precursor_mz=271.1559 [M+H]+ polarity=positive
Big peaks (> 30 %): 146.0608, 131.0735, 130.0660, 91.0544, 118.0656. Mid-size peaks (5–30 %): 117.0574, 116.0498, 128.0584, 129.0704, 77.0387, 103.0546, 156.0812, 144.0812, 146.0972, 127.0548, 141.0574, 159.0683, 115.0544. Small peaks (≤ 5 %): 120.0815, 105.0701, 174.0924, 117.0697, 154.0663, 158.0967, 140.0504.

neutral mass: 270.1481
formula: C15H18N4O
fragments: 146.0608 C9H8NO+, 131.0735 C9H9N+, 130.0660 C9H8N+
smiles: c1ccc2c(c1C)N(C(=O)CCn1cncn1)CCC2
name: 1-(8-methyl-1,2,3,4-tetrahydroquinolin-1-yl)-3-(1H-1,2,4-triazol-1-yl)propan-1-one
instrument: Bruker timsTOF Pro 2
collision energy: 60 eV
ccs: 166.9
